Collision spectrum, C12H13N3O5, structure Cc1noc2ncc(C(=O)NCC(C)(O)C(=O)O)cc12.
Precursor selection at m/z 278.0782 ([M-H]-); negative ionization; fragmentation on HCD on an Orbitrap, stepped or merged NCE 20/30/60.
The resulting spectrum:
**large [> 30 %]** 278.0786 [C12H12N3O5-]; 217.0487 [C10H7N3O3-]
**medium [5–30 %]** 232.0725 [C11H10N3O3-]; 41.9982 [CNO-]; 118.0170 [C6H2N2O-]; 176.0461 [C8H6N3O2-]; 146.0118 [C7H2N2O2-]; 177.0303
**small [≤ 5 %]** 119.0247 [C6H3N2O-]; 245.0437 [C11H7N3O4-]; 134.0119; 162.0304 [C7H4N3O2-]; 174.0305 [C8H4N3O2-]; 202.0250 [C9H4N3O3-]; 98.0243 [C4H4NO2-]
